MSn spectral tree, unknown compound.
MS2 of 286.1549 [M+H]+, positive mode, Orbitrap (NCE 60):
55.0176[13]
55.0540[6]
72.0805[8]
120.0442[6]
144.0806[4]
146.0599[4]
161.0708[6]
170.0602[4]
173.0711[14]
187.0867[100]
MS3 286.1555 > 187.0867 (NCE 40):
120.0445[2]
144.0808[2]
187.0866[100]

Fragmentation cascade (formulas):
C16H20N3O2+ -(C5H9NO)-> C11H11N2O+
1. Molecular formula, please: C16H19N3O2
2. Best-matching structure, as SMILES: CC1CC1NC(=O)CCCc1nc2ccccc2c(=O)[nH]1
